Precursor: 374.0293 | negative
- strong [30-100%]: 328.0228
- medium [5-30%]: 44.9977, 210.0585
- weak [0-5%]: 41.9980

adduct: [M+HCOO]-
formula: C14H16ClNO2S2
smiles: O=C(NCCC(CCO)c1cccs1)c1ccc(Cl)s1
instrument: Orbitrap ID-X
collision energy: NCE 15
